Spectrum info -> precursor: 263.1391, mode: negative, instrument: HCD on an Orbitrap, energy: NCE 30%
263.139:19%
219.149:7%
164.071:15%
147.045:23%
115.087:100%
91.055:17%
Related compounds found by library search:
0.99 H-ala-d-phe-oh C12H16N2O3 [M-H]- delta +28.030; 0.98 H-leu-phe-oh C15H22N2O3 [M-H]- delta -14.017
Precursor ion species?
[M-H]-
Candidate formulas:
C8H21N6O2P (+0.1 ppm), C9H21ClN6O (-0.6 ppm), C7H17FN8O2 (+2.0 ppm), C14H23ClF2 (+2.8 ppm), C14H20N2O3 (-3.8 ppm); 6 CHNOPSFCl formulas within 5 ppm
Proposed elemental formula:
C14H20N2O3
Molecule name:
H-val-phe-oh
SMILES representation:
CC(C)C(N)C(=O)NC(Cc1ccccc1)C(=O)O
